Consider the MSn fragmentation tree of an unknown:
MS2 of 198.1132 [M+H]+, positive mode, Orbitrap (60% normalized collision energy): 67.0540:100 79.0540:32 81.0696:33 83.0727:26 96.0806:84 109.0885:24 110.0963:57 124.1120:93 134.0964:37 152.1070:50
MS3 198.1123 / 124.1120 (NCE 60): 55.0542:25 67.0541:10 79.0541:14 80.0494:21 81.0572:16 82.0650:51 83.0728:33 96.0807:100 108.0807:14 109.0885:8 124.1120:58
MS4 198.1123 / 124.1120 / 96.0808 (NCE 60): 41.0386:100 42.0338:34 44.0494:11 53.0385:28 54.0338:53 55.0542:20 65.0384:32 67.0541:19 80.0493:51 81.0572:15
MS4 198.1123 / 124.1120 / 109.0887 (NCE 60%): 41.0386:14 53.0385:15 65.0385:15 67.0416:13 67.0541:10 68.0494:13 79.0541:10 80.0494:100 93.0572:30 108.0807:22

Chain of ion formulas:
C10H16NO3+, minus C2H2O3 gives C8H14N+, minus C2H4 gives C6H10N+
C10H16NO3+, minus C2H2O3 gives C8H14N+, minus CH3 gives C7H11N+
- Which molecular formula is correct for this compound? C10H15NO3
- Tentative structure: O=C1CCCCC2(C(=O)O)CCCN12
